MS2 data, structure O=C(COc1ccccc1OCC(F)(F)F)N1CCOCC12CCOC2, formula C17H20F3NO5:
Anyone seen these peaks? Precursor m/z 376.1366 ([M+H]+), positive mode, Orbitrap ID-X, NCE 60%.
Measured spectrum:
+++ > 30 %: 154.086 / 140.071 / 99.068 / 112.075 / 113.083 / 71.073 | ++ 5–30 %: 98.060 / 82.065 / 83.049 / 110.060 / 128.070 / 122.036 / 96.081 / 70.065 / 85.088 / 56.049
